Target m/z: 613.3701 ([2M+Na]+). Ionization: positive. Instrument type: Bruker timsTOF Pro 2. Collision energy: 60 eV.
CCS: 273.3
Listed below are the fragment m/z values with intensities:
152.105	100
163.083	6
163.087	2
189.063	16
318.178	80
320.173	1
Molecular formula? C15H25N3O3
Substructure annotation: alcohol; urea
Structure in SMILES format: CC(C)(C)c1cc(NC(=O)NC2CCCCC2CO)no1
